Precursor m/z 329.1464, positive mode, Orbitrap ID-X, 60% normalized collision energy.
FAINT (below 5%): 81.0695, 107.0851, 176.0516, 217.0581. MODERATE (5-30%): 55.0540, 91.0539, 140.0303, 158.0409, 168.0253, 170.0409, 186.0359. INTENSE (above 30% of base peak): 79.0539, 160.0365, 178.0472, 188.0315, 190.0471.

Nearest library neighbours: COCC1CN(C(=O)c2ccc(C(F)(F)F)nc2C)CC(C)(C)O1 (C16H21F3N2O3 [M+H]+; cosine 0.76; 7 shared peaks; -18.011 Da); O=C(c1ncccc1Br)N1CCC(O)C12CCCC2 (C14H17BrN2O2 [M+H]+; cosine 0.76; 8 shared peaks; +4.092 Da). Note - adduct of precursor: [M+H]+. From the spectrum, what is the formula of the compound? C16H19F3N2O2. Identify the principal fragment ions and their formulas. 190.0471 C8H7F3NO+, 188.0315 C8H5F3NO+, 170.0409 C8H6F2NO+, 168.0253 C8H4F2NO+, 160.0365 C7H5F3N+, 140.0303 C7H4F2N+, 79.0539 C6H7+, 55.0540 C4H7+. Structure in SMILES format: Cc1nc(C(F)(F)F)ccc1C(=O)N1CCC(O)C12CCCC2.
